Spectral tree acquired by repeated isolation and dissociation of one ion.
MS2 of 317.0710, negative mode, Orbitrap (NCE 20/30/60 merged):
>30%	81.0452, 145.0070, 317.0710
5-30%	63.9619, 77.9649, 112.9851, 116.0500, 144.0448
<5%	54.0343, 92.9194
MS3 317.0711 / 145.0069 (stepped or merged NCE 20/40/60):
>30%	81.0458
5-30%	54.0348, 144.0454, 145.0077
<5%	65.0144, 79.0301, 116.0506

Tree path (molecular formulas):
C14H13N4O3S-, minus C10H8N2O gives C4H5N2O2S-
ADDUCT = [M-H]-
FORMULA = C14H14N4O3S
SMILES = Cn1cc(S(=O)(=O)NCc2cccnc2-c2ccco2)cn1
